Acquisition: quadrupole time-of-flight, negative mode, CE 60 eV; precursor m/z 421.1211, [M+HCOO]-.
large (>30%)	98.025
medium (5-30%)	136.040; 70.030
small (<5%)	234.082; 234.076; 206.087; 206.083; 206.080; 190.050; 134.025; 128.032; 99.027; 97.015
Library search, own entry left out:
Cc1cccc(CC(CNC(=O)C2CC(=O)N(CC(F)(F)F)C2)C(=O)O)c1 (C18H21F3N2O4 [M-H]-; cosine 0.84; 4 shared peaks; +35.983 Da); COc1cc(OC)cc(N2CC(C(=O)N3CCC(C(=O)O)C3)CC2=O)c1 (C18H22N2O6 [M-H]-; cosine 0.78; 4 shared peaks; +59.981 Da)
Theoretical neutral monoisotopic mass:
376.1235
Formulas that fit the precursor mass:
C19H18F2N2O4 (-1.5 ppm), C20H19F3N2S (+2.1 ppm), C17H26ClO5P (+6.0 ppm), C30H16 (-6.1 ppm), C13H21ClN6O5 (-8.8 ppm); 133 CHNOPSFCl formulas within 10 ppm
Write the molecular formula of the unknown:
C19H18F2N2O4
Major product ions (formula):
136.040 C7H6NO2-; 134.025 C7H4NO2-; 128.032 C6H4F2N-; 98.025 C4H4NO2-; 70.030 C3H4NO-
Structure, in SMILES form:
COc1cc(CNC(=O)C2CC(=O)N(c3cc(F)cc(F)c3)C2)ccc1O
Name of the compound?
1-(3,5-difluorophenyl)-N-[(4-hydroxy-3-methoxyphenyl)methyl]-5-oxopyrrolidine-3-carboxamide
